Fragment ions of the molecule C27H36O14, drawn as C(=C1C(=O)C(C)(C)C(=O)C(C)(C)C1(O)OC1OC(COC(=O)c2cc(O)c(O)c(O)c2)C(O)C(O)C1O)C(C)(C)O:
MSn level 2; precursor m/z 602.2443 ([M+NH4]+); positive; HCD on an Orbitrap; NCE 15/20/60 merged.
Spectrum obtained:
ProductMz: 81.0697, 105.0698, 107.0855, 133.0650, 137.0963, 153.0184, 179.1071, 209.1540, 221.1542, 235.1331, 237.1490, 315.0718
RelativeIntensity: 6, 6, 9, 7, 7, 21, 11, 35, 26, 5, 100, 7
